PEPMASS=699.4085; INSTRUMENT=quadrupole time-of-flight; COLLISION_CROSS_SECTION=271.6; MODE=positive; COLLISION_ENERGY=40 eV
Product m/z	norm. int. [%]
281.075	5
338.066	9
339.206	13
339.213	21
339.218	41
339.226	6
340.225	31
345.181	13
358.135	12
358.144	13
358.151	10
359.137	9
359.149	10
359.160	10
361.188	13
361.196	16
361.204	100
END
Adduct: [2M+Na]+
Formula: C20H26N4O
Precursor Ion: C40H52N8NaO2+
